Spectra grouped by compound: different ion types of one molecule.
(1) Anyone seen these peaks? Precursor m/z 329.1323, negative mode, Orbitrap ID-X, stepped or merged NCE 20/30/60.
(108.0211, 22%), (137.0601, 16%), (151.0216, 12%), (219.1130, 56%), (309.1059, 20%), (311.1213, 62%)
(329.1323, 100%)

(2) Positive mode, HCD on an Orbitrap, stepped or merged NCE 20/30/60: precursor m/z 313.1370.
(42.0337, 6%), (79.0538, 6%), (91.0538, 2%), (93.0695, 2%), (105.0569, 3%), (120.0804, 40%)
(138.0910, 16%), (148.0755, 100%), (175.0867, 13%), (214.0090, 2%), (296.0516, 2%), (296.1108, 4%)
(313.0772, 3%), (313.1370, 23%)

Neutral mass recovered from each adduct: 330.1396 from 329.1323 as [M-H]-; 330.1403 from 313.1370 as [M+H-H2O]+.
Q: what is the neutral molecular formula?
C18H22N2O2S
Which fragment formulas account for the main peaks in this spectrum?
from the [M-H]- precursor, 311.1213 C18H19N2OS-; 219.1130 C12H15N2O2-; 151.0216 C8H7OS-; 108.0211 C6H4O2-
Structure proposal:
CN(C)c1cccc(C(=O)NCC2(O)CCCc3sccc32)c1
